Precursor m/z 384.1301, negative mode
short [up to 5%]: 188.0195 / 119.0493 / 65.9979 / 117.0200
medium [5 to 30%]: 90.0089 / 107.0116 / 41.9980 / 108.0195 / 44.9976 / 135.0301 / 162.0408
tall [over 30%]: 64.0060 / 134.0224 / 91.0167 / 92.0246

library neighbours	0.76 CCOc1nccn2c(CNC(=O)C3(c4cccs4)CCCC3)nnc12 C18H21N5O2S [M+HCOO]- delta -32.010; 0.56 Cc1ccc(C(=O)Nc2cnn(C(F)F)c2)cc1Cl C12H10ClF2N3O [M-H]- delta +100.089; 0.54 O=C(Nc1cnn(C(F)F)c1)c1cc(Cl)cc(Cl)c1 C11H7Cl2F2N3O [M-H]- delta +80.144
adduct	[M+HCOO]-
formula	C17H17N5O3
rdbe	12
smiles	CCOc1nccn2c(CNC(=O)c3ccc(C(C)=O)cc3)nnc12
instrument	Orbitrap ID-X
collision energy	60% (normalized)
